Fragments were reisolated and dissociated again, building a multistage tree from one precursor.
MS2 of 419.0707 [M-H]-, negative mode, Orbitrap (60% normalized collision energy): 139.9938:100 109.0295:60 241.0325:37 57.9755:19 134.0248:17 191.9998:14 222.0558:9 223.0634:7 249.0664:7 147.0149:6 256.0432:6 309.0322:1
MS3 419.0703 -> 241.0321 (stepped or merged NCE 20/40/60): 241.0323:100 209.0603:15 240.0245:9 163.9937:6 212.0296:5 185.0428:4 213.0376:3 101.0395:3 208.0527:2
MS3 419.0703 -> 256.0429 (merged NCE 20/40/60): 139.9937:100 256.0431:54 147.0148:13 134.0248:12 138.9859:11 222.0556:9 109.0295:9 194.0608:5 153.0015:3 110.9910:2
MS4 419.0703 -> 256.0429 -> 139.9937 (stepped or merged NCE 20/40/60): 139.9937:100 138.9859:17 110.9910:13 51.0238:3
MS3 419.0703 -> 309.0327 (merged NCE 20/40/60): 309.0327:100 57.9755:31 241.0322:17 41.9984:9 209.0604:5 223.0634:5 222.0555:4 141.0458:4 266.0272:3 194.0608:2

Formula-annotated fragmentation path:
C22H15N2O5S- -(C6H6O2)-> C16H9N2O3S-
Question: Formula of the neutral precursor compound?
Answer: C22H16N2O5S
Question: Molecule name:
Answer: COH29
Question: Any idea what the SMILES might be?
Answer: O=C(Nc1nc(-c2ccc(O)c(O)c2)c(-c2ccccc2)s1)c1ccc(O)c(O)c1
